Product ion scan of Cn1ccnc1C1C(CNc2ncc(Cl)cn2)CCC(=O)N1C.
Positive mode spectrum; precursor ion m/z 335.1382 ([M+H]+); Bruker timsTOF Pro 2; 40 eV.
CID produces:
112.0763(13%) "C6H10NO+" / 121.0769(21%) "C7H9N2+" / 124.0764(28%) "C7H10NO+" / 133.0771(15%) / 135.0925(21%) "C8H11N2+" / 142.0177(49%) "C5H5ClN3+" / 163.0876(100%) / 194.1297(21%) "C10H16N3O+"
